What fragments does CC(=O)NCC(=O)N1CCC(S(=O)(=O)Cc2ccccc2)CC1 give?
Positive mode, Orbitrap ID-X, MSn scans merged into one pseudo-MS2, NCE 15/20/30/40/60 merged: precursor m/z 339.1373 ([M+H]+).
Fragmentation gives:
#1 91.0540|100% <C7H7+>
#2 240.1053|97% <C12H18NO2S+>
#3 84.0806|35% <C5H10N+>
#4 65.0384|21% <C5H5+>
#5 55.0541|12% <C4H7+>
#6 56.0493|9% <C3H6N+>
#7 339.1370|6% <C16H23N2O4S+>
#8 175.1356|5%
#9 297.1267|4% <C14H21N2O3S+>
#10 174.1277|3%
#11 82.0649|3% <C5H8N+>
#12 100.0391|3% <C4H6NO2+>
#13 51.0229|2% <C4H3+>
#14 63.0228|2% <C5H3+>
#15 132.0806|2%
#16 42.0338|2% <C2H4N+>
